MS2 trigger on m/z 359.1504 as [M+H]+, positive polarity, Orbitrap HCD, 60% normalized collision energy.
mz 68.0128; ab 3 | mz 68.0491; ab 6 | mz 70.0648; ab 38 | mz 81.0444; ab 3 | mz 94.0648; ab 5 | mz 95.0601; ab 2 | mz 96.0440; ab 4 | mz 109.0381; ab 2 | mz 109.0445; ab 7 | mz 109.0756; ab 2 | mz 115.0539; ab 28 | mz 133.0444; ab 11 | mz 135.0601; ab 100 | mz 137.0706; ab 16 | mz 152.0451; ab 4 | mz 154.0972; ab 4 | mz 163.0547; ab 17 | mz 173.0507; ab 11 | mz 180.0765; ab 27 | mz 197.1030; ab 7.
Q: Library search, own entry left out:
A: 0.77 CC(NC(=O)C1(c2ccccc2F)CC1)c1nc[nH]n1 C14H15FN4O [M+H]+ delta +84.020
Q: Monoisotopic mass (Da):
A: 358.1441
Q: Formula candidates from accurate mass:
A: C13H28ClFN4S2 (+0.9 ppm), C10H23FN6O5S (-1.0 ppm), C18H22ClF3N2 (+2.1 ppm), C18H19FN4O3 (-2.8 ppm), C11H24F2N6OS2 (+2.8 ppm); 40 CHNOPSFCl formulas within 5 ppm
Q: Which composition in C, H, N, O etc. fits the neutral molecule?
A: C18H19FN4O3
Q: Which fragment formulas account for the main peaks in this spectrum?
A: 180.0765 C8H10N3O2+; 135.0601 C9H8F+; 133.0444 C9H6F+; 115.0539 C9H7+; 70.0648 C4H8N+
Q: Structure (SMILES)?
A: O=C(CC=Cc1ccccc1F)NC1CCN(c2cc(=O)[nH]c(=O)[nH]2)C1
